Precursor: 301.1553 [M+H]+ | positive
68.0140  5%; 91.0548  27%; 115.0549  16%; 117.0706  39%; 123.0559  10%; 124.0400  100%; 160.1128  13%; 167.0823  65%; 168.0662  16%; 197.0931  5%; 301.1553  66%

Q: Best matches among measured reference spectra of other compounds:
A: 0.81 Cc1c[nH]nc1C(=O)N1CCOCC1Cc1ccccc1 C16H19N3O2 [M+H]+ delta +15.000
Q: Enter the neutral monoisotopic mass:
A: 300.1474
Q: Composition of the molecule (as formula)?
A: C17H20N2O3
Q: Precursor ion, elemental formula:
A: C17H21N2O3+
Q: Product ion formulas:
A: 167.0823 C8H11N2O2+, 124.0400 C6H6NO2+, 117.0706 C9H9+, 115.0549 C9H7+, 91.0548 C7H7+
Q: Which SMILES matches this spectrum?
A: CCc1ocnc1C(=O)N1CCOC(Cc2ccccc2)C1
Q: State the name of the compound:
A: 2-benzyl-4-(5-ethyl-1,3-oxazole-4-carbonyl)morpholine
Q: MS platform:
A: Bruker timsTOF Pro 2
Q: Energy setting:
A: stepped 20/40/60 eV
Q: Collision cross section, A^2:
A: 164.8
